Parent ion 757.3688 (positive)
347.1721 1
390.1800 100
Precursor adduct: [2M+Na]+. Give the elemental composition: C21H25N3O3. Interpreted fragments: 390.1800 C21H25N3NaO3+. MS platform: Bruker timsTOF Pro 2. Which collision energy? 40 eV. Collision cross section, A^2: 272.7.
